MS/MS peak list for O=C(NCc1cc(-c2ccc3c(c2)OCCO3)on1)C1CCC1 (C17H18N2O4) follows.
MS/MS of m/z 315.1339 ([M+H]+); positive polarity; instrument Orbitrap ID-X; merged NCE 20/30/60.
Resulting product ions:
mz = [55.0541, 83.0490, 84.0806, 112.0756, 114.0911, 116.0493, 132.0443, 134.0599, 144.0444, 163.0390, 188.0706, 233.0923, 234.0764, 297.1238, 315.1340]
i = [93, 22, 6, 4, 2, 4, 3, 2, 3, 6, 11, 100, 4, 12, 14]
annotation = ["C4H7+", "C5H7O+", "C5H10N+", "C6H10NO+", "C6H12NO+", "C8H6N+", "C8H6NO+", "", "C9H6NO+", "", "C11H10NO2+", "C12H13N2O3+", "", "C17H17N2O3+", "C17H19N2O4+"]
